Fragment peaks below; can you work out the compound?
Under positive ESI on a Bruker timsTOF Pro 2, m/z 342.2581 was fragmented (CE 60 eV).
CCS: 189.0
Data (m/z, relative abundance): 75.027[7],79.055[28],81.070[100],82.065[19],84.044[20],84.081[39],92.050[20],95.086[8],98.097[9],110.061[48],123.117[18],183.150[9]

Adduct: [M+H]+
Neutral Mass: 341.2501
Formula: C18H35N3OS
Rdbe: 3
Groups: secondary amine; urea; thioether; piperidine
Smiles: CCSC1CCCCC1NC(=O)NC1CC(C)(C)NC(C)(C)C1
Name: 3-[2-(ethylsulfanyl)cyclohexyl]-1-(2,2,6,6-tetramethylpiperidin-4-yl)urea
